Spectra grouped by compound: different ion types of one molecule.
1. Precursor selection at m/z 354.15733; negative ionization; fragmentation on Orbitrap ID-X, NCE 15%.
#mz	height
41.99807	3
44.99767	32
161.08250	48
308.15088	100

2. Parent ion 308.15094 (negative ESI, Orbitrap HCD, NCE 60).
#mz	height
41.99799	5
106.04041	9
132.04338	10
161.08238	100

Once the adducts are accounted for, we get 309.1591 from 354.15733 as [M+HCOO]-; 309.1582 from 308.15094 as [M-H]-.
{"formula": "C17H19N5O", "fragments": "from the [M-H]- precursor, 161.08238 C8H9N4-; 132.04338 C6H4N4-; 41.99799 CNO-", "smiles": "CCc1nc2c(NC(=O)NCCc3ccccc3)cccn2n1", "name": "3-{2-ETHYL-[1,2,4]TRIAZOLO[1,5-A]PYRIDIN-8-YL}-1-(2-PHENYLETHYL)UREA"}
